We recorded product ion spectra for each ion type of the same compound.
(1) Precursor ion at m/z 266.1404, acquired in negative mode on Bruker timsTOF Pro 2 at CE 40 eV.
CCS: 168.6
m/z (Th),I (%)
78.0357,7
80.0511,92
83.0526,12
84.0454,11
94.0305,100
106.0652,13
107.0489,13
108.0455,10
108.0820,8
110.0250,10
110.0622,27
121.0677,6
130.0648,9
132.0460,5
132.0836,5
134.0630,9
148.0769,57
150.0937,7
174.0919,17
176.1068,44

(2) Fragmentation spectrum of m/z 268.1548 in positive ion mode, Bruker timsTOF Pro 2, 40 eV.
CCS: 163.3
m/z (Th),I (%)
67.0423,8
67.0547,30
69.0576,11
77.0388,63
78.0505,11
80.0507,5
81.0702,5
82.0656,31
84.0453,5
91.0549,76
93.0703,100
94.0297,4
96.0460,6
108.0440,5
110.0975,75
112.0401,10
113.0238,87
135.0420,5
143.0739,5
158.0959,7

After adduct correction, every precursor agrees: 267.1477 from 266.1404 as [M-H]-; 267.1475 from 268.1548 as [M+H]+.
Q: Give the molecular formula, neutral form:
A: C14H21NO4
Q: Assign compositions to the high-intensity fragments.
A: from the [M-H]- precursor, 174.0919 C11H12NO-; 148.0769 C9H10NO-; 110.0622 C6H8NO-; 94.0305 C5H4NO-; 80.0511 C5H6N-
Q: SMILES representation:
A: CCOC1CC(NC(=O)C2CC2C(=O)O)C12CCC2
